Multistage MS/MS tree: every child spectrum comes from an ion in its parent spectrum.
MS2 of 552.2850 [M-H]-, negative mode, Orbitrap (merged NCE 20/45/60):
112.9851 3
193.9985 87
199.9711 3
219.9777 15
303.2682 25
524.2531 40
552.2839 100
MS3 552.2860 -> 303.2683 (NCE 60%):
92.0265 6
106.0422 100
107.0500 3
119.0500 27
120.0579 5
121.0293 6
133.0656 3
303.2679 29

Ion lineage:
C31H42ClF3NO2- -(C10H7ClF3NO)-> C21H35O-
1. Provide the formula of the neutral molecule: C31H43ClF3NO2
2. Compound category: Benzenoids > Benzene and substituted derivatives > Anilides
3. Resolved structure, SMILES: CCCCCCCCCCCCCCCc1cccc(OCC)c1C(=O)Nc1ccc(Cl)c(C(F)(F)F)c1
4. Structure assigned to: CTPB
